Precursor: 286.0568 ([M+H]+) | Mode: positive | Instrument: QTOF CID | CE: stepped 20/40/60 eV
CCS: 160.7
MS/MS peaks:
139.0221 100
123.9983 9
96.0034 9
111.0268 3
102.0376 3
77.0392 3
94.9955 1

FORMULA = C12H15NO3S2
SMILES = CCc1ccc(C(=O)NC2(C(=O)O)CCSC2)s1
